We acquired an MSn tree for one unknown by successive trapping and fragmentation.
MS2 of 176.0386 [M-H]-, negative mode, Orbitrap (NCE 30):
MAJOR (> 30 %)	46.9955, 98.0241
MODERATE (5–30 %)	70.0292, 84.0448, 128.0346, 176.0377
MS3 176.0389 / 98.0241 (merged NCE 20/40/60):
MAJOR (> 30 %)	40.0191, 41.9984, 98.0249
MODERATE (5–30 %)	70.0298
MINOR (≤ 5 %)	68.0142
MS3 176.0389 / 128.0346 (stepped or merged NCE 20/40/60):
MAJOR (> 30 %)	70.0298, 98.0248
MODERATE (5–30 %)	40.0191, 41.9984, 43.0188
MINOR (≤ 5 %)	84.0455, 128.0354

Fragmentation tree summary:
C6H10NO3S-, minus C2H6OS gives C4H4NO2-
C6H10NO3S-, minus CH4S gives C5H6NO3-
What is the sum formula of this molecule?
C6H11NO3S
Chemical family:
Carboxylic acids and derivatives
Structure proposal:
CSCCC(NC=O)C(=O)O
What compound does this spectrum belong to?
N-formyl-L-methionine
